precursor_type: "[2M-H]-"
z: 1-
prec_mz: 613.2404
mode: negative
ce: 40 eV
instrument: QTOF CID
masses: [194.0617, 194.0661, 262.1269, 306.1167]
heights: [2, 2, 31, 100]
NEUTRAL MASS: 307.1242
FORMULA: C16H21NO3S
FRAGMENTS: 306.1167 C16H20NO3S-, 262.1269 C15H20NOS-
GROUPS: carboxylic acid; amide; thioether; benzene ring; pyrrolidine
SMILES: O=C(c1ccc(CSCC)cc1)N1CCC(C)(C(=O)O)C1
